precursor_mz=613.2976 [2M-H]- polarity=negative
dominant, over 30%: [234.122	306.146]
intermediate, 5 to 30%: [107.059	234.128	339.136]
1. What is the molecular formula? C15H21N3O4
2. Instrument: Bruker timsTOF Pro 2
3. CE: stepped 20/40/60 eV
4. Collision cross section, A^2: 238.3
